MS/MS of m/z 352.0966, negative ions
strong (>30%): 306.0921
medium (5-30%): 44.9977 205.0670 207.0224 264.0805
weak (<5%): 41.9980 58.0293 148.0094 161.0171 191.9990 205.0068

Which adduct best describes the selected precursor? [M+HCOO]-
Candidate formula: C14H17N3O3S
Structural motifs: ester; amide; methoxy; pyridine; thiophene
Give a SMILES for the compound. c1csc2c(C(=O)OC)cnc(NCCCNC(C)=O)c12
Instrument: Orbitrap ID-X
Energy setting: NCE 15/20/60 merged
